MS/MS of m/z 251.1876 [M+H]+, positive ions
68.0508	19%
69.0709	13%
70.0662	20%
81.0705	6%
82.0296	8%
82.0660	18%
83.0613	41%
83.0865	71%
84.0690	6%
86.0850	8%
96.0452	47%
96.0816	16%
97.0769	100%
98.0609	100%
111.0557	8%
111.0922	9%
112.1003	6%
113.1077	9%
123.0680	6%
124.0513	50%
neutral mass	250.1794
formula	C13H22N4O
precursor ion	C13H23N4O+
fragments	124.0513 C5H6N3O+; 98.0609 C5H8NO+; 96.0452 C5H6NO+; 83.0865 C6H11+; 70.0662 C4H8N+
groups	amide
smiles	Cc1c(C(=O)NCCC2(C)CCCC2)nnn1C
name	1,5-dimethyl-N-[2-(1-methylcyclopentyl)ethyl]-1H-1,2,3-triazole-4-carboxamide
instrument	Bruker timsTOF Pro 2
collision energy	40 eV
ccs	166.7
